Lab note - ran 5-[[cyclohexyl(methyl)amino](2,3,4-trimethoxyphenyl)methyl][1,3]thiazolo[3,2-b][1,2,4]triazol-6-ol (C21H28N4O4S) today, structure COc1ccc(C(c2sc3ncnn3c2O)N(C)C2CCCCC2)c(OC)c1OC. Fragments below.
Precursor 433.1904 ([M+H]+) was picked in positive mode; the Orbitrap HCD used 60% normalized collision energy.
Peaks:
55.054:158 83.085:365 114.127:524 148.051:144 159.044:155 176.046:211 177.054:999 191.070:913 205.049:681 220.073:439 234.045:499 259.040:206 262.027:560 276.043:140 277.051:231 292.074:191
